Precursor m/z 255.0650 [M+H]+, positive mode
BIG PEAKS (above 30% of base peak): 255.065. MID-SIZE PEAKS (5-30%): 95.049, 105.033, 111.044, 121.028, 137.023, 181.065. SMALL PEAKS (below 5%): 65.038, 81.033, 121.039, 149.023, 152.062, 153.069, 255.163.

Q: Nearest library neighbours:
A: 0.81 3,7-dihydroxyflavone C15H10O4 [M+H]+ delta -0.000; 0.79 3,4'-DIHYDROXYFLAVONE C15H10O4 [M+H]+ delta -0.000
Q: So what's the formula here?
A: C15H10O4
Q: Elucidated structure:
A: O=c1c(O)c(-c2ccccc2)oc2ccc(O)cc12
Q: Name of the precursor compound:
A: 3,6-Dihydroxyflavone
Q: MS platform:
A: Orbitrap ID-X
Q: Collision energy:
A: merged NCE 20/60
